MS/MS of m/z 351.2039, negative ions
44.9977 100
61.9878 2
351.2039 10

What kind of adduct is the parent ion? [M+HCOO]-
Enter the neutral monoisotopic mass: 306.2056
What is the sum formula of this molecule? C16H26N4O2
Rings/DBs: 6
Output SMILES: CC1CCCC(C(=O)N2CCCC(O)(Cn3ccnn3)C2)C1
Which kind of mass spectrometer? Orbitrap ID-X
Collision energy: 15% (normalized)
